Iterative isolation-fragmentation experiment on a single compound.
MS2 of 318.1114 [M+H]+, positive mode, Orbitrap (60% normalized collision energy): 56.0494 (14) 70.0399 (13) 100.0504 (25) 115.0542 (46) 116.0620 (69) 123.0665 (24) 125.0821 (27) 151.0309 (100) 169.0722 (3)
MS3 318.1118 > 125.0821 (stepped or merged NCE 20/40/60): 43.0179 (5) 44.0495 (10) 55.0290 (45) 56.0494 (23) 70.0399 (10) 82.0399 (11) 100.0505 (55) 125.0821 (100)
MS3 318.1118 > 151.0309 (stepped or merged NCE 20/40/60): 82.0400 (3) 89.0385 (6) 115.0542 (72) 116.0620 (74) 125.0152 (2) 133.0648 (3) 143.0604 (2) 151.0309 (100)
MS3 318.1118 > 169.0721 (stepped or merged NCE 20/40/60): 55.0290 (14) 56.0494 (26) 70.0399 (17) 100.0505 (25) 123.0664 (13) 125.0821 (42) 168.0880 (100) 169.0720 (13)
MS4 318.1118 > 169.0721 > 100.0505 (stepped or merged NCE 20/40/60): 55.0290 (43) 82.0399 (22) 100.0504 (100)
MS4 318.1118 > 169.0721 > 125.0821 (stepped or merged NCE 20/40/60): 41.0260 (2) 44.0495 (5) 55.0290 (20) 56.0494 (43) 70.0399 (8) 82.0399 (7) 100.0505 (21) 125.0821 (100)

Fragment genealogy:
C15H17ClN5O+ -(C10H8ClNO)-> C5H9N4+
C15H17ClN5O+ -(C6H9N5O)-> C9H8Cl+
Which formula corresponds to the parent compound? C15H16ClN5O. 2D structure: O=C(NC1CCc2c(Cl)cccc21)N1CCn2cnnc2C1.
